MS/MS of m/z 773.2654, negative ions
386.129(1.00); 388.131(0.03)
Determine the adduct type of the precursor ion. [2M-H]-. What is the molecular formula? C18H21N5O3S. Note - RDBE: 11. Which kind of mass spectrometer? Bruker timsTOF Pro 2. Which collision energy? 20 eV. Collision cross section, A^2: 273.0.
